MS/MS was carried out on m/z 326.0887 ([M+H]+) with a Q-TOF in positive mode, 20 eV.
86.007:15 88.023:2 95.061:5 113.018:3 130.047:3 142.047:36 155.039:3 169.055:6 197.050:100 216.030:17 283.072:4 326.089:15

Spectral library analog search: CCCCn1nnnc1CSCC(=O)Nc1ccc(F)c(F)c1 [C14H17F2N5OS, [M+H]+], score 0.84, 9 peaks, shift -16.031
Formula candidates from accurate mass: C13H13F2N5OS (+1.6 ppm), C10H12ClN9O2 (+3.6 ppm), C9H20N5O2PS2 (+5.6 ppm), C12H17F2NO5S (+5.8 ppm), C14H14F2N3O2P (+6.9 ppm); 65 CHNOPSFCl formulas within 10 ppm
Formula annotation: C13H13F2N5OS
Which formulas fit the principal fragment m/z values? 142.047 C7H6F2N+; 130.047 C6H6F2N+
List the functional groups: amide; thioether; benzene ring; aryl fluoride
Please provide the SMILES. O=C(CSCc1nnnn1C1CC1)Nc1ccc(F)cc1F
